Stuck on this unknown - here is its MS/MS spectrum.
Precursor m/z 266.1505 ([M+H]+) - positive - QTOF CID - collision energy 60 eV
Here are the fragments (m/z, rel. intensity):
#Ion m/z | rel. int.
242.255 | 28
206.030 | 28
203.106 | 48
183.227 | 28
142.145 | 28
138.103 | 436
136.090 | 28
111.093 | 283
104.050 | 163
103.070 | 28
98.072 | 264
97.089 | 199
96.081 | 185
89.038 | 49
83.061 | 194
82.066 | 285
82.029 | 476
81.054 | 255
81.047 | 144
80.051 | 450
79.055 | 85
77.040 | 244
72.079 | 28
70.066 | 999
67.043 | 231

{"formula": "C13H19N3O3", "smiles": "CC(C)(C)c1nn(C2CCN(C3CC3)C2=O)c(=O)o1"}
